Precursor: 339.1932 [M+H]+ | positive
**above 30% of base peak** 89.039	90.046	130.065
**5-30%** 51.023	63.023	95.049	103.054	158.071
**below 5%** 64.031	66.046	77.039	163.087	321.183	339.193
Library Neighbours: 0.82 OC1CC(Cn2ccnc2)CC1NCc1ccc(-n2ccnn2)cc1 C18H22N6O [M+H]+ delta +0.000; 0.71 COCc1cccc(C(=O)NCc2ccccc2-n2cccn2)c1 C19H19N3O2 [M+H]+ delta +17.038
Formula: C18H22N6O
Fragments: 158.071 C9H8N3+, 130.065 C9H8N+, 103.054 C8H7+, 95.049 C6H7O+, 90.046 C7H6+, 89.039 C7H5+, 63.023 C5H3+, 51.023 C4H3+
Groups: alcohol; secondary amine; benzene ring; pyrazole
Smiles: OC1CC(Cn2cccn2)CC1NCc1ccc(-n2ccnn2)cc1
Instrument: Orbitrap ID-X, MSn scans merged into one pseudo-MS2
Collision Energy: stepped or merged NCE 20/30/40/60
